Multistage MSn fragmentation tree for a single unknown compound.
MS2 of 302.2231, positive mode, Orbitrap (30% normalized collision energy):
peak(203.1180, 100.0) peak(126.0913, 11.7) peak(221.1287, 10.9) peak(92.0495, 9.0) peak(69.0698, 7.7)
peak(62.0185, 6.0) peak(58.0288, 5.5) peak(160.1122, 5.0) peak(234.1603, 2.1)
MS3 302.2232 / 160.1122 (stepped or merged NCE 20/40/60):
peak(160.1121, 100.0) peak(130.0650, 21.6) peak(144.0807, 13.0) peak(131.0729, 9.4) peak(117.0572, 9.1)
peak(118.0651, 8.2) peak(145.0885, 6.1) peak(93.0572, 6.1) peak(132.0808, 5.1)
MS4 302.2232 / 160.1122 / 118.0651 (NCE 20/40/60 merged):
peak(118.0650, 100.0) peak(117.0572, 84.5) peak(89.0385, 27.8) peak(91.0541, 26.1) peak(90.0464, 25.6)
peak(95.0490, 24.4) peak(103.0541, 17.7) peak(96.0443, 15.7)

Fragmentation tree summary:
C18H28N3O+, minus C7H14N2O gives C11H14N+, minus C3H6 gives C8H8N+
adduct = [M+H]+
formula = C18H27N3O
smiles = CN(C(=O)N1CCC(Cc2cccnc2)CC1)C1CCCC1
name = N-cyclopentyl-N-methyl-4-[(pyridin-3-yl)methyl]piperidine-1-carboxamide
